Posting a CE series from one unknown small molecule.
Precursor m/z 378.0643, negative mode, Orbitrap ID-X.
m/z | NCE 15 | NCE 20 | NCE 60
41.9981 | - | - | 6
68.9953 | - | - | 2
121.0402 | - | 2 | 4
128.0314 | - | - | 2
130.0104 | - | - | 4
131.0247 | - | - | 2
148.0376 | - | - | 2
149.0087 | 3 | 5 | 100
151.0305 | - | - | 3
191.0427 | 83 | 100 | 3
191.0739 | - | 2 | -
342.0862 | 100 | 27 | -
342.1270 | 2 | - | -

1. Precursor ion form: [M+Cl]-
2. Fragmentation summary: 342.0862 C15H12F4N3O2-
3. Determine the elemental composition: C15H13F4N3O2
4. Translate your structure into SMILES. Cc1ccc(F)cc1NC(=O)C(C)n1nc(C(F)(F)F)ccc1=O
